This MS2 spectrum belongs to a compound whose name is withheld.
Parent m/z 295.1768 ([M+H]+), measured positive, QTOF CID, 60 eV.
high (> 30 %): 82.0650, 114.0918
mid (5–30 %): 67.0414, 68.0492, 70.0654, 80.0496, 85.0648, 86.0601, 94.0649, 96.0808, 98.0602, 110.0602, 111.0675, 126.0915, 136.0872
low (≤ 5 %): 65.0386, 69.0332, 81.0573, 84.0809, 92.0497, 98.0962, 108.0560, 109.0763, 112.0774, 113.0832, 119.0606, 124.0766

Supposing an [M+H]+ ion, M works out to 295.1768 - 1.0073 = 294.1695 Da.
Accurate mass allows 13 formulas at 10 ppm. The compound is C14H22N4O3 (+1.1 ppm, 6 rings plus double bonds).
Sub-formulas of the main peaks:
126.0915 C7H12NO+, loss of C7H11N3O2
114.0918 C6H12NO+, loss of C8H11N3O2
98.0602 C5H8NO+, loss of C9H15N3O2
96.0808 C6H10N+, loss of C8H13N3O3
82.0650 C5H8N+, loss of C9H15N3O3
Result: 1-[(5-cyclopropyl-1,2,4-oxadiazol-3-yl)methyl]-2-(methoxymethyl)-N-methylpyrrolidine-2-carboxamide | C14H22N4O3 | CNC(=O)C1(COC)CCCN1Cc1noc(C2CC2)n1
